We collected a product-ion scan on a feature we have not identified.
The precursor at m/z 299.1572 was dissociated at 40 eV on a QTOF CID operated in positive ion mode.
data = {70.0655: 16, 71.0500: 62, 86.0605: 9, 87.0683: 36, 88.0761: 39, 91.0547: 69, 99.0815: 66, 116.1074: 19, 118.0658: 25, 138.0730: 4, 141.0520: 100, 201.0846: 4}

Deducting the [M+H]+ adduct from the precursor gives 299.1572 - 1.0073 = 298.1499 Da.
Formula: C15H20F2N2O2, +2.1 ppm, RDBE 6 (one of 25 candidates at 10 ppm).
Taking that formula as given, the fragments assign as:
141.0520 C8H7F2+, loss of C7H14N2O2
99.0815 C6H11O+, loss of C9H10F2N2O
91.0547 C7H7+, loss of C8H14F2N2O2; benzyl/tropylium
88.0761 C4H10NO+, loss of C11H11F2NO
71.0500 C4H7O+, loss of C11H14F2N2O
Identified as CCOC1(C)CC1NC(=O)NC(c1ccccc1)C(F)F (molecular formula C15H20F2N2O2).
